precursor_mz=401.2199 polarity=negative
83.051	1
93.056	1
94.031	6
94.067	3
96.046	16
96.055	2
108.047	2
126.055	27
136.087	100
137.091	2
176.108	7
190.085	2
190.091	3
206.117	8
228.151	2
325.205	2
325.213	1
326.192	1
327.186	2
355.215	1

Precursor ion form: [M+HCOO]-. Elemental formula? C20H28N4O2. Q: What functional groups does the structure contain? amide; pyrrolidine; pyrimidine. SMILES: CCc1nc(C)cc(N2CCC3(NC(=O)C4C5COCC54)CCCC23)n1. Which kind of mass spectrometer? Bruker timsTOF Pro 2. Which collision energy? 60 eV. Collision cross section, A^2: 207.4.
